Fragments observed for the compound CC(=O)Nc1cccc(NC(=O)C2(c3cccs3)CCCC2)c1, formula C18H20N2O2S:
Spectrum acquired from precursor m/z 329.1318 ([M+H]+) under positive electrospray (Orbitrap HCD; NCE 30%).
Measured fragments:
Dominant [over 30%]: 151.0576 [C9H11S+],153.0732 [C9H13S+],177.0660 [C9H9N2O2+] | Intermediate [5 to 30%]: 69.0697 [C5H9+],85.0104 [C4H5S+],119.0854,135.0553 [C7H7N2O+],329.1324 [C18H21N2O2S+] | Minor [up to 5%]: 91.0540,311.1219 [C18H19N2OS+]
